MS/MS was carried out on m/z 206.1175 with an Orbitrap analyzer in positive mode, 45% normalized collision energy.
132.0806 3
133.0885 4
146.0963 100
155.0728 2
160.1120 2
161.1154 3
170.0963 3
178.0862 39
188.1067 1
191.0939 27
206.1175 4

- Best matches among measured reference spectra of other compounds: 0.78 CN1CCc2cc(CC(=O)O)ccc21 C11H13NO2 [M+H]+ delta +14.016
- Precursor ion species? [M+H]+
- Which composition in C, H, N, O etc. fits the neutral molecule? C12H15NO2
- Main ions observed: 191.0939 C11H13NO2+; 178.0862 C10H12NO2+; 170.0963 C12H12N+; 146.0963 C10H12N+; 133.0885 C9H11N+; 132.0806 C9H10N+
- What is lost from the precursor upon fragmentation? CH3 (a methyl radical) to 191.0939; C2H4 (ethylene) to 178.0862; H4O2 (two waters) to 170.0963; C2H4O2 (acetic acid) to 146.0963
- Which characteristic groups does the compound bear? carboxylic acid; aniline nitrogen; benzene ring
- Molecular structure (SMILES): c12cc(CC(=O)O)ccc1N(C)CCC2
- Putative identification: 2-(1-methyl-1,2,3,4-tetrahydroquinolin-6-yl)acetic acid
